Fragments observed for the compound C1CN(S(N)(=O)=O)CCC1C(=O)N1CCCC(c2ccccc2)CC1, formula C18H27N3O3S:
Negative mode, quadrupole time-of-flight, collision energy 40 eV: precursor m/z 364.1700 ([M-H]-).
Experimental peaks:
m/z 364.170  100.0 C18H26N3O3S-; 78.974  44.1 HNO2S-; 77.965  32.3 NO2S-; 79.981  24.7 H2NO2S-; 94.992  23.5 H3N2O2S-; 189.035  8.8; 285.198  4.1 C18H25N2O-; 106.993  3.4 CH3N2O2S-; 110.062  2.2 C6H8NO-.
Ion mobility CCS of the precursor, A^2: 197.3
